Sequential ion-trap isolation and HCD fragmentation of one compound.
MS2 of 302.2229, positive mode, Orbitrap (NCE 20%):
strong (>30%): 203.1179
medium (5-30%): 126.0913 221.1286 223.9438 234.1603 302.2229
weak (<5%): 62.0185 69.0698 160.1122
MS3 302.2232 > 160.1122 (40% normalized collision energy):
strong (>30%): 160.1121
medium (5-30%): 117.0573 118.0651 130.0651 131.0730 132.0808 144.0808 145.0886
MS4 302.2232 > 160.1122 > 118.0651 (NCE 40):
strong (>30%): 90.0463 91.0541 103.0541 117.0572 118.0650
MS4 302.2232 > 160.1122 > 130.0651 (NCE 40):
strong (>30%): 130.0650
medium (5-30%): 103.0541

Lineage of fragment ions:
C18H28N3O+ -(C7H14N2O)-> C11H14N+ -(C3H6)-> C8H8N+
C18H28N3O+ -(C7H14N2O)-> C11H14N+ -(C2H6)-> C9H8N+
1. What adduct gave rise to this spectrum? [M+H]+
2. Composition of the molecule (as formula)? C18H27N3O
3. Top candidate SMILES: CN(C(=O)N1CCC(Cc2cccnc2)CC1)C1CCCC1
